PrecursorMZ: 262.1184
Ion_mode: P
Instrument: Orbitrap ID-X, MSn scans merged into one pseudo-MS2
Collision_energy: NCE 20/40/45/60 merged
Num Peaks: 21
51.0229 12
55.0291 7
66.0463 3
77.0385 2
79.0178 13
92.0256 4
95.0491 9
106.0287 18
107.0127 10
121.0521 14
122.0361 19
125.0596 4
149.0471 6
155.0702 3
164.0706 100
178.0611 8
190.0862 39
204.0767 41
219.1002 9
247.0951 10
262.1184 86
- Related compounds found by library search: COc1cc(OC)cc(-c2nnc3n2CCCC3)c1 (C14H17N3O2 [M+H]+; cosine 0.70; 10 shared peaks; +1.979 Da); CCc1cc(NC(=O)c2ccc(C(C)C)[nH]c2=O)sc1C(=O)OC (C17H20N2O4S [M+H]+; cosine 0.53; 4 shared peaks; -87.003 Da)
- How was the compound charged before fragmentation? [M+H]+
- Monoisotopic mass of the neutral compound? 261.1113
- Which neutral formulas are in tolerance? C13H15N3O3 (-0.8 ppm), C10H19ClF3NO (+1.5 ppm), C7H16N7O2P (+3.1 ppm), C8H15F4N3O2 (+4.2 ppm); 8 CHNOPSFCl formulas within 5 ppm
- What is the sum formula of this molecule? C13H15N3O3
- Identify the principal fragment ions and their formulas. 247.0951 C12H13N3O3+, 219.1002 C11H13N3O2+, 204.0767 C10H10N3O2+, 122.0361 C7H6O2+, 95.0491 C6H7O+
- Functional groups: methoxy; benzene ring
- What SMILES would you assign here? COc1cc(OC)cc(-c2nnc3n2CCOC3)c1
- What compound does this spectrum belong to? 3-(3,5-dimethoxyphenyl)-5H,6H,8H-[1,2,4]triazolo[3,4-c][1,4]oxazine
